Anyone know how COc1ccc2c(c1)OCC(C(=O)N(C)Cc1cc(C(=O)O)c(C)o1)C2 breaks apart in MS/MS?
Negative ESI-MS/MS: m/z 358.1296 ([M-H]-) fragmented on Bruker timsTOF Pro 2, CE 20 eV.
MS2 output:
| m/z | rel. int. |
|---|---|
| 93.036 | 11 |
| 124.078 | 5 |
| 178.089 | 4 |
| 220.099 | 23 |
| 232.099 | 32 |
| 248.097 | 15 |
| 258.116 | 10 |
| 260.087 | 20 |
| 314.140 | 43 |
| 358.129 | 100 |
CCS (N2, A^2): 206.3
